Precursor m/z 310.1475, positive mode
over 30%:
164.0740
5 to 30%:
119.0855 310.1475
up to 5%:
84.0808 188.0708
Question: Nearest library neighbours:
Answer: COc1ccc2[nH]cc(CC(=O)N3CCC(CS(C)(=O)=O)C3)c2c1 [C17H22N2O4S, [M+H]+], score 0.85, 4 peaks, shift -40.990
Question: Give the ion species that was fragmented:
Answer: [M+H]+
Question: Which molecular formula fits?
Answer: C16H23NO3S
Question: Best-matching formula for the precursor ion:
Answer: C16H24NO3S+
Question: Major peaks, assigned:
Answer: 164.0740 C6H14NO2S+; 119.0855 C9H11+
Question: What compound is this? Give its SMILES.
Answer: CCc1cccc(CC(=O)N2CCC(CS(C)(=O)=O)C2)c1
Question: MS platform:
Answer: Orbitrap ID-X
Question: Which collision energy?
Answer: NCE 30%
